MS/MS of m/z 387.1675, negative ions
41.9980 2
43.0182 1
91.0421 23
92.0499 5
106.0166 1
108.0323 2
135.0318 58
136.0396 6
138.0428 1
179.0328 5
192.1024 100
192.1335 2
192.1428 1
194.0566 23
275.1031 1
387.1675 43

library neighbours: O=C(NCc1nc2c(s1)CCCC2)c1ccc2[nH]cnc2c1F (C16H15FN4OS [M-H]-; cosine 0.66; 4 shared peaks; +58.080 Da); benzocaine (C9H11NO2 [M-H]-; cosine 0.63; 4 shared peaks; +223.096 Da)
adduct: [M-H]-
candidate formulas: C19H24N4O5 (+0.3 ppm), C16H25FN4O6 (-2.7 ppm), C17H29FN4OS2 (-4.9 ppm); 49 CHNOPSFCl formulas within 5 ppm
formula: C19H24N4O5
fragments: 194.0566 C8H8N3O3-; 192.1024 C11H14NO2-; 91.0421 C6H5N-
rdbe: 10
smiles: CCCCOC(=O)c1ccc(NC(=O)CNC(=O)c2cn(C)nc2OC)cc1
instrument: Orbitrap ID-X
collision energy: NCE 20/30/60 merged
